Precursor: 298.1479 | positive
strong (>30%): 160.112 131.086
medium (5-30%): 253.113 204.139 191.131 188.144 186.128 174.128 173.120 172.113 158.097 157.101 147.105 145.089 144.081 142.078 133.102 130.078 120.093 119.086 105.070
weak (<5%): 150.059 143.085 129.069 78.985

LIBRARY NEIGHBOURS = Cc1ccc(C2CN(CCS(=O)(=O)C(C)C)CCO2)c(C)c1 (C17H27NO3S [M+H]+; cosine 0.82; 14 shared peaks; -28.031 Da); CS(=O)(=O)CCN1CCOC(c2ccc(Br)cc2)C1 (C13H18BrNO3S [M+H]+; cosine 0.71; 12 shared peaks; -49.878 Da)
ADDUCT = [M+H]+
FORMULA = C15H23NO3S
FRAGMENTS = 160.112 C11H14N+, 158.097 C11H12N+, 131.086 C10H11+
GROUPS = sulfone, tertiary amine, benzene ring, morpholine
SMILES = Cc1ccc(C2CN(CCS(C)(=O)=O)CCO2)c(C)c1
INSTRUMENT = Bruker timsTOF Pro 2
COLLISION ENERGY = 40 eV
CCS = 171.2
